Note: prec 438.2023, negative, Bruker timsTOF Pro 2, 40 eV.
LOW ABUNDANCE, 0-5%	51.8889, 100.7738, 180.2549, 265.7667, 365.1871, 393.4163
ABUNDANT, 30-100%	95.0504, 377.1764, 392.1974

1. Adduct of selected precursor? [M+HCOO]-
2. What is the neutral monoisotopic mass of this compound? 393.2052
3. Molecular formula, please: C23H27N3O3
4. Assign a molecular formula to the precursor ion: C24H28N3O5-
5. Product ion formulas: 392.1974 C23H26N3O3-, 365.1871 C22H25N2O3-, 95.0504 C6H7O-
6. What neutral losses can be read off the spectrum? CH2O2 (formic acid from the adduct) to 392.1974
7. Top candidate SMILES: CCn1cc(C(=O)N2CCC(NC(=O)c3cc(C)oc3C)CC2)c2ccccc21
